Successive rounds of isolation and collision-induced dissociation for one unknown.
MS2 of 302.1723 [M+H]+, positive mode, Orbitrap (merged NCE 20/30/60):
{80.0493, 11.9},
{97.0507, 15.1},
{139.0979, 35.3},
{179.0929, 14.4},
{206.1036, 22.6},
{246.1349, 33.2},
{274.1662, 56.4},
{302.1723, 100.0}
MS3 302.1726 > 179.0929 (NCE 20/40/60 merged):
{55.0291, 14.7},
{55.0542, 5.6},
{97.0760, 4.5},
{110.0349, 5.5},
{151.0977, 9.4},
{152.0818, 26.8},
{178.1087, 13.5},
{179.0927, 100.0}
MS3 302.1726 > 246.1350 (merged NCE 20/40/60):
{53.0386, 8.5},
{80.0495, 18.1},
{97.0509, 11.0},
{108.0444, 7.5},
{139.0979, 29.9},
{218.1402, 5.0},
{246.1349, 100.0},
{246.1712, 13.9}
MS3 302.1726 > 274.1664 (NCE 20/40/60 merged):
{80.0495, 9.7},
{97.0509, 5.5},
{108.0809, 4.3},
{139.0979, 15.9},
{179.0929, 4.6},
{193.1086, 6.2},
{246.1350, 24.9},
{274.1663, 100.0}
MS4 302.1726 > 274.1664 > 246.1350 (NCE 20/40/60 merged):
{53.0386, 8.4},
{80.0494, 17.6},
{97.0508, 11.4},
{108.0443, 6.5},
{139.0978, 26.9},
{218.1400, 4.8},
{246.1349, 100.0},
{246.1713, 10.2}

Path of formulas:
C14H20N7O+ -(C6H9N3)-> C8H11N4O+
C14H20N7O+ -(C2H4N2)-> C12H16N5O+
C14H20N7O+ -(N2)-> C14H20N5O+ -(C2H4)-> C12H16N5O+
- Which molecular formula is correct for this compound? C14H19N7O
- Structure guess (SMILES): CC1CN(C(=O)c2cn(CC3CCC3)nn2)c2ncnn2C1
